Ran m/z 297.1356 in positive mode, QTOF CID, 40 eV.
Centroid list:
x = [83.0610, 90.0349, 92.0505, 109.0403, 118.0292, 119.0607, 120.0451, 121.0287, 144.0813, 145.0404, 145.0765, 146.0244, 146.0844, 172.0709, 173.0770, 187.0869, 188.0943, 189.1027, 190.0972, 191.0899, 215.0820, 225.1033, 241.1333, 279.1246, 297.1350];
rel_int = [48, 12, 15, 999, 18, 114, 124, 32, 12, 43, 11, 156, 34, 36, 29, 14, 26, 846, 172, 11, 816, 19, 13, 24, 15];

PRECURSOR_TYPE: [M+H]+
Give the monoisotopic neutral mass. 296.1273
What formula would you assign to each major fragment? 215.0820 C12H11N2O2+, 189.1027 C11H13N2O+, 109.0403 C5H5N2O+
State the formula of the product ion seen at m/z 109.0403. C5H5N2O+
m/z 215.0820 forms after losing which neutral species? C4H6N2
Give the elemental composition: C16H16N4O2
Structure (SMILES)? Cc1cc(C(=O)Nc2ccc(-c3nc(C)c(C)o3)cc2)[nH]n1
